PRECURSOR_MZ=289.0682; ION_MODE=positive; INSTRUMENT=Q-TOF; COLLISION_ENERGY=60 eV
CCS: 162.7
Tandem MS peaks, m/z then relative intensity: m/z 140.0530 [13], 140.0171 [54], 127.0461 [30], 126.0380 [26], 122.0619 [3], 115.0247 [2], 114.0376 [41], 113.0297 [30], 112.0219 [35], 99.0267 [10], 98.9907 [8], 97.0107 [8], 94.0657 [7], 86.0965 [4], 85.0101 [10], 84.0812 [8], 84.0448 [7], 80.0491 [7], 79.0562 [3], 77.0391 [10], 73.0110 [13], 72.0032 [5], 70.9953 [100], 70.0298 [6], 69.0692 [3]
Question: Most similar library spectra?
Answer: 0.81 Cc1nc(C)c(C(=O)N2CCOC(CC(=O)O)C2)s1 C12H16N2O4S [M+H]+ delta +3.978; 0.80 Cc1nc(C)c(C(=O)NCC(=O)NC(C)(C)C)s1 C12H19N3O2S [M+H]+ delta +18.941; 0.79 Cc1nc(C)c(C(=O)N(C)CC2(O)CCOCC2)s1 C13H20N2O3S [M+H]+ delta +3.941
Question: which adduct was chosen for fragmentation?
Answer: [M+H]+
Question: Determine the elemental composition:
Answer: C11H16N2O3S2
Question: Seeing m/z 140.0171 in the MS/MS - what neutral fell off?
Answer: C5H11NO2S
Question: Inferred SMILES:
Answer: Cc1nc(C)c(C(=O)N2CCCS(=O)(=O)CC2)s1
